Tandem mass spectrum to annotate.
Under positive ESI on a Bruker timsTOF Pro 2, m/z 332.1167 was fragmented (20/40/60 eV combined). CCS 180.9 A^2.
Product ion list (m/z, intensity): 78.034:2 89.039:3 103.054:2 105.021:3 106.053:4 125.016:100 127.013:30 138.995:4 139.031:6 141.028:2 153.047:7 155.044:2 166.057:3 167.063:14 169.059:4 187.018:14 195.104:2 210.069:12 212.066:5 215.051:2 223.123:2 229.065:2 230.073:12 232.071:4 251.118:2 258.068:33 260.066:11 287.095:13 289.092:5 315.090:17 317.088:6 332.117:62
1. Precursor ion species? [M+H]+
2. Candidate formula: C17H18ClN3O2
3. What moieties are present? amide, benzene ring, pyridine, aryl chloride
4. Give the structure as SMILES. C(C)(C)(CNC(=O)c1ccc(C(N)=O)nc1)c1cccc(Cl)c1
